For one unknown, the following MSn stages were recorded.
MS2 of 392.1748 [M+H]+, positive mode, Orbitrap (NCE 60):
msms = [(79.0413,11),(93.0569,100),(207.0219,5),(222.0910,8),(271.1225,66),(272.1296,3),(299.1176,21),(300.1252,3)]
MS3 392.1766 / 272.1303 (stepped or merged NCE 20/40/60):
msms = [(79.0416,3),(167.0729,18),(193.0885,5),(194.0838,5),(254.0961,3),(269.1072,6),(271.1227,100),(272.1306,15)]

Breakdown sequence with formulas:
C26H22N3O+, minus C7H6NO gives C19H16N2+
Formula: C26H21N3O
Class: Organoheterocyclic compounds / Indoles and derivatives
Smiles: O=C1N(c2ccccc2)c2ccccc2C1(Cc1ccncc1)Cc1ccncc1
Name: Linopirdine
